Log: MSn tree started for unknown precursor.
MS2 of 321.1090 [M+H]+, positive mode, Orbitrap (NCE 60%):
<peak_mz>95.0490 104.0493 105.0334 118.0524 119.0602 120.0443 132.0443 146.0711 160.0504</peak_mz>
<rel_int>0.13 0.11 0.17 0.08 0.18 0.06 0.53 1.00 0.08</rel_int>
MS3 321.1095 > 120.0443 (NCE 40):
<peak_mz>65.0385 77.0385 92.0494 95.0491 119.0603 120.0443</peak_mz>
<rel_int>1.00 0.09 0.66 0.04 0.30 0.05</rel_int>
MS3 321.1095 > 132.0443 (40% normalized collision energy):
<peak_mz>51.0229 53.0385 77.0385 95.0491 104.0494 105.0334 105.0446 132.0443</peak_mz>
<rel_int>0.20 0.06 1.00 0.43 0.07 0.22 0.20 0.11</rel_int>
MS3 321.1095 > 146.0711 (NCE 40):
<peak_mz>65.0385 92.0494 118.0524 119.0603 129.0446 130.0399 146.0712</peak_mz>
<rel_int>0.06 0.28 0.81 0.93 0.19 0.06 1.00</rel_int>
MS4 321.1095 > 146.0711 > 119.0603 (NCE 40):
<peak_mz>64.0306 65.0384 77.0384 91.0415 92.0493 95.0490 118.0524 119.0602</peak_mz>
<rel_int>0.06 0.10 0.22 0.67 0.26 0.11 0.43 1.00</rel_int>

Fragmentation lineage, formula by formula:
C16H13N6O2+ -(C8H5N3O2)-> C8H8N3+ -(CHN)-> C7H7N2+
- Deduce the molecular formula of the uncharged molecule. C16H12N6O2
- SMILES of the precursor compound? O=C(Cn1nnc2ccccc2c1=O)Nc1nc2ccccc2[nH]1
